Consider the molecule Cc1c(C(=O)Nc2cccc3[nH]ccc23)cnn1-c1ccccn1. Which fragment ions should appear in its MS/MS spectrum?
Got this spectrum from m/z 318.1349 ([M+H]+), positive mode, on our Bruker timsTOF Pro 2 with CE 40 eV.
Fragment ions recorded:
large: [186.067 [C10H8N3O+]]
medium: [78.034 [C5H4N+] / 145.040 / 160.088 [C9H10N3+]]
small: [117.057 [C8H7N+] / 119.060 / 131.061 [C8H7N2+]]
CCS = 178.3
